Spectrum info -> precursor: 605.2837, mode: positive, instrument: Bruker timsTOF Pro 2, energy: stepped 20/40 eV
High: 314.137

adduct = [2M+Na]+
neutral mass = 291.1471
formula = C16H21NO4
